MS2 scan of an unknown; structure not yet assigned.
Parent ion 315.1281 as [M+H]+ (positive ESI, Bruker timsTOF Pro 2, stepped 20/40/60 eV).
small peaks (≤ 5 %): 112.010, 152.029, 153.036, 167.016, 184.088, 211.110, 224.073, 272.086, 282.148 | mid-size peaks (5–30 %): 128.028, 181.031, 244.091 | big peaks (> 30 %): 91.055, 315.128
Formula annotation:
C16H18N4OS
Identify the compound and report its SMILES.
CN1CCC(Nc2cncc(SCc3ccccc3)n2)C1=O
Library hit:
3-{[6-(benzylsulfanyl)pyrazin-2-yl]amino}-1-methylpyrrolidin-2-one
